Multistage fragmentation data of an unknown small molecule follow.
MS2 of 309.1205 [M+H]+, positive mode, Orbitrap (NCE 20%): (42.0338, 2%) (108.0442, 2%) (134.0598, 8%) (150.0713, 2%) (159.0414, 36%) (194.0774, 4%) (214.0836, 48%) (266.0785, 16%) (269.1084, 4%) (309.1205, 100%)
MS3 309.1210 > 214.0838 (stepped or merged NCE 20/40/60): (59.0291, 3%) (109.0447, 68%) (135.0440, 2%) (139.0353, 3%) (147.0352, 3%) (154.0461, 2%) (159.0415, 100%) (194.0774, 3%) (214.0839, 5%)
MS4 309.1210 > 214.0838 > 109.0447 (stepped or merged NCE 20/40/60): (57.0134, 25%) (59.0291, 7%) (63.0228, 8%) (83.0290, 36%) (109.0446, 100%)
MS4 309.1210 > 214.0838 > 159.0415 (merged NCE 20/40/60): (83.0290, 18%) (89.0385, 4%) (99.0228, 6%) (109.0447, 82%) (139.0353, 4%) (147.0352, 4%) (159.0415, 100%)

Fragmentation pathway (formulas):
C16H16F3N2O+ -(C5H5NO)-> C11H11F3N+ -(C4H5F2N)-> C7H6F+
C16H16F3N2O+ -(C5H5NO)-> C11H11F3N+ -(C3H5N)-> C8H6F3+
Formula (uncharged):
C16H15F3N2O
Identify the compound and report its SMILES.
FC(F)(F)c1ccccc1CN1CC(Oc2ccncc2)C1
